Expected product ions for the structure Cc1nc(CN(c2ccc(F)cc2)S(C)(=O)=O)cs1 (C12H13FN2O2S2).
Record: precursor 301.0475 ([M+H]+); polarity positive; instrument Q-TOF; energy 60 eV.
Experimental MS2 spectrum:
{70.995, 100}, {95.029, 3},
{100.022, 5}, {112.022, 44},
{114.018, 3}, {122.040, 4},
{136.056, 2}, {148.056, 4},
{221.055, 6}
Ion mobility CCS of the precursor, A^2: 161.8
